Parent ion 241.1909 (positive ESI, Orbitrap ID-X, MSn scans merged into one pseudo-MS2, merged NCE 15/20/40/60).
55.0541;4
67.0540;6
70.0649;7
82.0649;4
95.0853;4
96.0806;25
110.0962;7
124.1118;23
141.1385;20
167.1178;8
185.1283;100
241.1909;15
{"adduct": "[M+H]+", "neutral_mass": "240.1838", "formula": "C13H24N2O2", "neutral_losses": "C4H8 (butene) to 185.1283", "rdbe": "3", "smiles": "CC(C)(C)OC(=O)N1CCC2NCCCC2C1"}
